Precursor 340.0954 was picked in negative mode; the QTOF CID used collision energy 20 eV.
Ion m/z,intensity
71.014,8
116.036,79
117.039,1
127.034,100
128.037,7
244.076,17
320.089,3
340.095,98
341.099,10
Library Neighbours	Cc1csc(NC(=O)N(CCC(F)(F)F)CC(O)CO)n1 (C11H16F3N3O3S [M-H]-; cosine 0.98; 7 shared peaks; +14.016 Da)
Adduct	[M-H]-
Candidate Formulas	C18H11N7O (+0.5 ppm), C12H18F3N3O3S (+1.7 ppm), C9H20Cl2F3N5O (+8.7 ppm), C15H15N7OS (-9.4 ppm); 76 CHNOPSFCl formulas within 10 ppm
Formula	C12H18F3N3O3S
Neutral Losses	FH (hydrogen fluoride) to 320.089
Smiles	Cc1nc(NC(=O)N(CCC(F)(F)F)CC(O)CO)sc1C
